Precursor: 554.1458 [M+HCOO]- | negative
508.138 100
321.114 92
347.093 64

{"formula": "C26H19F4N5O2", "precursor_ion": "C27H20F4N5O4-", "neutral_losses": "CH2O2 (formic acid from the adduct) to 508.138", "groups": "lactam; urea; benzene ring; imidazole; trifluoromethyl; aryl fluoride", "smiles": "Cc1cnc(-c2ccc(-c3ccc(NC(=O)Nc4cccc(C(F)(F)F)c4)cc3F)c3c2C(=O)NC3)[nH]1", "instrument": "Orbitrap ID-X", "collision_energy": "NCE 15"}
